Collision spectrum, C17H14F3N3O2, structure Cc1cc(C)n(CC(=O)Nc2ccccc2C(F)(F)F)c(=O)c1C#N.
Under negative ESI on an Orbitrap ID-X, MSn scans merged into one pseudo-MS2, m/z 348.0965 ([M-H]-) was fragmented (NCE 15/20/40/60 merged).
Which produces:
strong (>30%): 159.0562 [C9H7N2O-] 187.0509 [C10H7N2O2-]
medium (5-30%): 41.9984 [CNO-] 132.0455 [C8H6NO-] 133.0407 [C7H5N2O-]
weak (<5%): 64.0192 65.9985 103.0428 [C7H5N-]
